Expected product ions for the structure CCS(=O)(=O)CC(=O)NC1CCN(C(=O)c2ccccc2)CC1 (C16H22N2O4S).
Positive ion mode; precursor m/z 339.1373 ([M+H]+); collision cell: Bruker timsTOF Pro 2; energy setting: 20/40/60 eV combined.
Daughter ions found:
Large (>30%) at m/z 77.0386 [C6H5+] / 105.0337 [C7H5O+] / 339.1377 [C16H23N2O4S+].
Medium (5-30%) at m/z 95.0606 [C5H7N2+] / 154.0439 / 182.0388.
Small (<5%) at m/z 188.1079 [C12H14NO+].
Ion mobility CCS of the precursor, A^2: 175.9
